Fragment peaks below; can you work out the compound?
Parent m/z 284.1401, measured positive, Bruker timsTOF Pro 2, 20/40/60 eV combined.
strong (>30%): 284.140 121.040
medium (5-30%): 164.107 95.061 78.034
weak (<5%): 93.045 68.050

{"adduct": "[M+H]+", "fragments": "164.107 C10H14NO+; 121.040 C6H5N2O+; 95.061 C5H7N2+", "formula": "C16H17N3O2", "groups": "urea; benzene ring; pyridine", "smiles": "c1ccncc1NC(=O)NC1CCOC1c1ccccc1"}
